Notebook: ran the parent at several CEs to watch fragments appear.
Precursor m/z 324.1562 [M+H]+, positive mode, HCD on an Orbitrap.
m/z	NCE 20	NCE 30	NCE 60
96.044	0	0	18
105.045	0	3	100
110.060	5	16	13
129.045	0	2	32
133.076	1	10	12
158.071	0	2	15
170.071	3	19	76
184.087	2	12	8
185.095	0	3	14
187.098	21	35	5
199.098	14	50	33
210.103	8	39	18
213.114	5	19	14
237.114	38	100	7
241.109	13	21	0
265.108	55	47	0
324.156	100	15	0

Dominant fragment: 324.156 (C16H18N7O+) at low energy, 105.045 (C6H5N2+) at high energy.
FORMULA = C16H17N7O
SMILES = Cc1cc(N2CC(O)(c3cnnn3C)C2)nc(-c2ccccn2)n1
